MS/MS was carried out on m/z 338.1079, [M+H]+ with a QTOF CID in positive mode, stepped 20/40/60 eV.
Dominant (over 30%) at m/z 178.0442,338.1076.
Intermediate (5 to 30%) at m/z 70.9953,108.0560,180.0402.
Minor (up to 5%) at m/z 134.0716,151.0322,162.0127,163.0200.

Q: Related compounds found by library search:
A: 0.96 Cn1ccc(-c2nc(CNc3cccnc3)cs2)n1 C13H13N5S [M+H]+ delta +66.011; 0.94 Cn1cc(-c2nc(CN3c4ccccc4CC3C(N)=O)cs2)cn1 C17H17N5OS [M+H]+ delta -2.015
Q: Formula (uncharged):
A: C17H15N5OS
Q: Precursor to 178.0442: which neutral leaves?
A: C9H8N2O
Q: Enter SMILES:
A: Cc1ccc2ncn(Cc3csc(-c4cnn(C)c4)n3)c(=O)c2c1
